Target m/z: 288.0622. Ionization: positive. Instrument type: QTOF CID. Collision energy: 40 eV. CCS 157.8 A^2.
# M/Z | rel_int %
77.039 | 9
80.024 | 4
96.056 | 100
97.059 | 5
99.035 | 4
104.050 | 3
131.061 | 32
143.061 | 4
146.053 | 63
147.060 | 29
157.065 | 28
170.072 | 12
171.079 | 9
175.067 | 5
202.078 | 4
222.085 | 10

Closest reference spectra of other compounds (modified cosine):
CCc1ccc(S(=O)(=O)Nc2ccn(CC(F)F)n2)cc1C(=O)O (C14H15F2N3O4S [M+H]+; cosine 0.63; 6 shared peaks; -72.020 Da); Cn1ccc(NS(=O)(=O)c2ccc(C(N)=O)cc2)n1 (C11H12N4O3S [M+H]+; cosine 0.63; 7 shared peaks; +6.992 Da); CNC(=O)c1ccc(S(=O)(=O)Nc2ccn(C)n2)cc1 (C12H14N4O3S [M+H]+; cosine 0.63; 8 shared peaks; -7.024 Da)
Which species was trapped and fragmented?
[M+H]+
Write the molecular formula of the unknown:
C11H11F2N3O2S
Major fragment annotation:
146.053 C5H6F2N3+, 96.056 C4H6N3+, 80.024 C3H2N3+, 77.039 C6H5+
Detected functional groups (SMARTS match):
sulfonamide; benzene ring; pyrazole
Connectivity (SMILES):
O=S(=O)(Nc1ccn(CC(F)F)n1)c1ccccc1
